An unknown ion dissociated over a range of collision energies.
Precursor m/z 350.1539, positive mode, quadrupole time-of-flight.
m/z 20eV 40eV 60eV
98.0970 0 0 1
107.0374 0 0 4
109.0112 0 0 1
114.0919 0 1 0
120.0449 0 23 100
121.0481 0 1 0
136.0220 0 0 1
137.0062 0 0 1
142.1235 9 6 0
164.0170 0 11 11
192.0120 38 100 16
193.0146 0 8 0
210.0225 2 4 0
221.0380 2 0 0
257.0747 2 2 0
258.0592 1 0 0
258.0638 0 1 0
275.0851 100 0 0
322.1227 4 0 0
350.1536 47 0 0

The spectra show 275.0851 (C14H15N2O2S+) as the strongest signal at low energy, with 120.0449 (C7H6NO+) taking its place at high energy.
adduct: [M+H]+
fragments: 275.0851 C14H15N2O2S+, 192.0120 C9H6NO2S+, 164.0170 C8H6NOS+, 120.0449 C7H6NO+
formula: C17H23N3O3S
smiles: Cc1ccc(-c2nc(C(=O)N3CCC(N(C)CCO)C3C)cs2)o1
